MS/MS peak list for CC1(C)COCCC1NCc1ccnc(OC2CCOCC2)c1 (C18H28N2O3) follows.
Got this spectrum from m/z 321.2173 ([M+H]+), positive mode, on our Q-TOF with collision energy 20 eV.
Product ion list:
83.086=8(C6H11+)  95.086=6(C7H11+)  113.097=22(C7H13O+)  125.071=73(C6H9N2O+)  209.129=78(C11H17N2O2+)  237.160=3(C13H21N2O2+)  321.218=100(C18H29N2O3+)
